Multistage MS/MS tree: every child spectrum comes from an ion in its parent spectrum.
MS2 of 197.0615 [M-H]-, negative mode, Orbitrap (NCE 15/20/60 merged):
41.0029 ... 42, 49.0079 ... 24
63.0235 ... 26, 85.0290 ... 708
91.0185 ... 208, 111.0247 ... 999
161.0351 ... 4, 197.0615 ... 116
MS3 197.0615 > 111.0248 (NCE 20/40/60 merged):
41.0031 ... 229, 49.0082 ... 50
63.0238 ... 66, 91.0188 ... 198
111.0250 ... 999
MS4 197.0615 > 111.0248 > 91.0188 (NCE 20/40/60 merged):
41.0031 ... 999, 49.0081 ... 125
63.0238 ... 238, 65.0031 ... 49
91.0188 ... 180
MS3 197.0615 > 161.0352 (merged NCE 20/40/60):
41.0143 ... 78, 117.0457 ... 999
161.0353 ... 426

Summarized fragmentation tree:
C10H10FO3- -(C4H6O2)-> C6H4FO- -(FH)-> C6H3O-
Determine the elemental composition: C10H11FO3
Give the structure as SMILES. CC(C)(Oc1ccc(F)cc1)C(=O)O
